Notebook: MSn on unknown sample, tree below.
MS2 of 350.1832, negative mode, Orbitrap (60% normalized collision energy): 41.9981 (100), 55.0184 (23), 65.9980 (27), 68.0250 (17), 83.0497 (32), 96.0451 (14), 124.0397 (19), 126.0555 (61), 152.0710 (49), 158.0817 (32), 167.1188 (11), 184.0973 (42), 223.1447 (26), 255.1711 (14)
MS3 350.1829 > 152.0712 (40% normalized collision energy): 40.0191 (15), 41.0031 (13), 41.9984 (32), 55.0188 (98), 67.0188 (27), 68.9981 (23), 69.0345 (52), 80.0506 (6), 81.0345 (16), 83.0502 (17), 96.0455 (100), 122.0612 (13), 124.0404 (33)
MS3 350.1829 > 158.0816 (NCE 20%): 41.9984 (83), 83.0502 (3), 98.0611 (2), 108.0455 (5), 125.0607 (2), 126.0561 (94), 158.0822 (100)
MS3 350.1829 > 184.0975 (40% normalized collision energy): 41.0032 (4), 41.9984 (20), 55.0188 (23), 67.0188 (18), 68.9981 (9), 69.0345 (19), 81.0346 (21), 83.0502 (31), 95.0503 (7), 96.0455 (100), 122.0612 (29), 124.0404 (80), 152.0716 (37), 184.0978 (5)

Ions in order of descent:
C16H24N5O4- -(C8H14N4O2)-> C8H10NO2-
C16H24N5O4- -(C9H12N4O)-> C7H12NO3-
C16H24N5O4- -(C7H10N4O)-> C9H14NO3-
{"adduct": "[M-H]-", "formula": "C16H25N5O4", "smiles": "C(=O)(NC1CCN(C(=O)c2cn[nH]n2)C(C)C1)C1(OC)CCCOC1"}
